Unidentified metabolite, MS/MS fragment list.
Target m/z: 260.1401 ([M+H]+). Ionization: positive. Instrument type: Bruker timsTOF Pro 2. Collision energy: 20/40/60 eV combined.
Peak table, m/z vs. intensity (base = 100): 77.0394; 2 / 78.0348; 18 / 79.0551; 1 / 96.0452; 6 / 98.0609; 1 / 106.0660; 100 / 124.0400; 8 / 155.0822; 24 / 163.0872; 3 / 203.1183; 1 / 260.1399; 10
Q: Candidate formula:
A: C14H17N3O2
Q: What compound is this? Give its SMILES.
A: n1ccccc1C(C)N(C)C(=O)c1oc(C)nc1C
